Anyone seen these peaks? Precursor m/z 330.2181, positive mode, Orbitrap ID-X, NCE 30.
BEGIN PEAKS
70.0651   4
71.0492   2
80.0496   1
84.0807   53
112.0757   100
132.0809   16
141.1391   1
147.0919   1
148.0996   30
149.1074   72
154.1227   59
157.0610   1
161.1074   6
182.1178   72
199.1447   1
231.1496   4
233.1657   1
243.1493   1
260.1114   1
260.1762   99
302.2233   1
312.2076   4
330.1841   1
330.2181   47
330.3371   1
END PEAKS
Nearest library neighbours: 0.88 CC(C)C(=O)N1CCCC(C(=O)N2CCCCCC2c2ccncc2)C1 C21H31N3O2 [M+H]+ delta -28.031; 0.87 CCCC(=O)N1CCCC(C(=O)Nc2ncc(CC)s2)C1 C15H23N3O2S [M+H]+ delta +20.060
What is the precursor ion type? [M+H]+
Candidate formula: C19H27N3O2
Which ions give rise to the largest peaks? 260.1762 C15H22N3O+, 182.1178 C10H16NO2+, 154.1227 C9H16NO+, 149.1074 C9H13N2+, 112.0757 C6H10NO+
Any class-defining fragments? 84.0807 = tetrahydropyridinium (piperidine type), 70.0651 = pyrrolinium (proline/pyrrolidine immonium)
Structural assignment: N1(C(=O)CCC)CCCC(C(=O)N2CCCC2c2ccncc2)C1
